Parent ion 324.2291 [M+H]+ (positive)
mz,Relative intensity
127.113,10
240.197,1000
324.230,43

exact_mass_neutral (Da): 323.2209. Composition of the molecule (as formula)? C17H29N3O3. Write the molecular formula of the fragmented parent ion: C17H30N3O3+. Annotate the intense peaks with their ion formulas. 240.197 C14H26NO2+. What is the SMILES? Cc1noc(C(NC(C)CC2CCOCC2)C2CCOCC2)n1. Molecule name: [(3-methyl-1,2,4-oxadiazol-5-yl)(oxan-4-yl)methyl][1-(oxan-4-yl)propan-2-yl]amine. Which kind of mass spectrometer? Bruker timsTOF Pro 2. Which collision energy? 20 eV. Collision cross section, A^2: 177.9.
